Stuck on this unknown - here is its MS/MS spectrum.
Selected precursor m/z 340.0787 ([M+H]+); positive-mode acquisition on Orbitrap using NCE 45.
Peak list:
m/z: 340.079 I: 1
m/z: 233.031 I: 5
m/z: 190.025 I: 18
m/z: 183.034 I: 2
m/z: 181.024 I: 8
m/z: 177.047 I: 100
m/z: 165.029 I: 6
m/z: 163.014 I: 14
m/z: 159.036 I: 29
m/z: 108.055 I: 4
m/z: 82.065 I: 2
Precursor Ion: C12H12F2N7OS+
Fragments: 159.036 C6H5F2N2O+; 108.055 C5H6N3+
Formula: C12H11F2N7OS
Smiles: Cn1cc(-c2nsc(NC(=O)c3ccn(CC(F)F)n3)n2)cn1
